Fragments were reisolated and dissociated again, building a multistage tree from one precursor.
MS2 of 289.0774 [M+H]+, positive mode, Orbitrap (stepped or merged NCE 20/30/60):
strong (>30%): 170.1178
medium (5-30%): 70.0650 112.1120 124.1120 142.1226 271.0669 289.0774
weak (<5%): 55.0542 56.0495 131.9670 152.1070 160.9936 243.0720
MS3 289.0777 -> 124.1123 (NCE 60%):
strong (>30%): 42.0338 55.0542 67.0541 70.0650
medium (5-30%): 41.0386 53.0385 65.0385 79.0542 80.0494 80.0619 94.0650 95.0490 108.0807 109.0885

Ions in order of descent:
C12H18ClN2O2S+ -(C4H4ClNO2S)-> C8H14N+
{"formula": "C12H17ClN2O2S", "smiles": "CCC1(C(=O)O)CCN(Cc2ncc(Cl)s2)CC1"}
